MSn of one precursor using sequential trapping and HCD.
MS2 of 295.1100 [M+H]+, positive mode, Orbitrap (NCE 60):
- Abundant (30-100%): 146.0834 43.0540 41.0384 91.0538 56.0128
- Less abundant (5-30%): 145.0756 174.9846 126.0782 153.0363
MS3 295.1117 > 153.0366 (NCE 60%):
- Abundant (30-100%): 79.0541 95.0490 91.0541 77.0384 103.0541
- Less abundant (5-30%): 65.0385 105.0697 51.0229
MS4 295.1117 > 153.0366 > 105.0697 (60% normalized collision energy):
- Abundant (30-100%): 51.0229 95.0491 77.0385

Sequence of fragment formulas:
C14H19N2O3S+ -(C6H10N2O2)-> C8H9OS+ -(OS)-> C8H9+
- Which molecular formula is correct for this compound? C14H18N2O3S
- Compound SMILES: Cc1ccc(S(=O)(=O)Cc2noc(C(C)C)n2)cc1C
